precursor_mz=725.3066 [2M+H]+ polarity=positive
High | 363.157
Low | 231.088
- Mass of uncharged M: 362.1491
- State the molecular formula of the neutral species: C19H18N6O2
- Formula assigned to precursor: C38H37N12O4+
- What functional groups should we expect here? amide; nitrile; benzene ring
- Write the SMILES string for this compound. N#CCc1ccc(NC(=O)CCCNC(=O)c2ccc3[nH]nnc3c2)cc1
- Which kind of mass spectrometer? Bruker timsTOF Pro 2
- Collision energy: 20 eV
- Collision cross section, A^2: 242.7
